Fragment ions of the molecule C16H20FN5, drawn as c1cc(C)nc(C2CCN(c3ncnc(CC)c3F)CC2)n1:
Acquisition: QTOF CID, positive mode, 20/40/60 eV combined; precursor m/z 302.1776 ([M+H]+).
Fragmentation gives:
118.0530 30
131.0607 36 C8H7N2+
132.0685 161
133.0761 128 C8H9N2+
145.0764 164 C9H9N2+
146.0838 147
154.0779 44 C7H9FN3+
159.0922 29 C10H11N2+
161.1080 425 C10H13N2+
302.1784 999 C16H21FN5+
